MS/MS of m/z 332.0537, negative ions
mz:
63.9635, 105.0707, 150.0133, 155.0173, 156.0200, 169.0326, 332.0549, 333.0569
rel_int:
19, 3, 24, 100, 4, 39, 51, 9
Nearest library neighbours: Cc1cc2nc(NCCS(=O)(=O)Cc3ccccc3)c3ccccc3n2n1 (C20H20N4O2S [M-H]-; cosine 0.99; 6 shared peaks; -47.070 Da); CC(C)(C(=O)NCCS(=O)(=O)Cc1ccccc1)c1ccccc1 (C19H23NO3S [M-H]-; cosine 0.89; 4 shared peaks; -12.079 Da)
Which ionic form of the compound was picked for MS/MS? [M-H]-
Candidate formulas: C15H15N3O2S2 (+1.2 ppm), C8H20N3O5PS2 (+8.3 ppm), C13H14F2NO5P (+9.6 ppm); 85 CHNOPSFCl formulas within 10 ppm
Formula: C15H15N3O2S2
Fragment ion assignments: 169.0326 C8H9O2S-, 155.0173 C7H7O2S-, 150.0133 C6H4N3S-
In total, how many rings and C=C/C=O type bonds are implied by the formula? 10
Substructure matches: sulfone, benzene ring, thiophene, pyrimidine
Structure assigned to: N-(2-phenylmethanesulfonylethyl)thieno[2,3-d]pyrimidin-4-amine
What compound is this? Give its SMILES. O=S(=O)(CCNc1ncnc2sccc12)Cc1ccccc1
MS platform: Bruker timsTOF Pro 2
Which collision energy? 20 eV
Collision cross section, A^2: 172.1
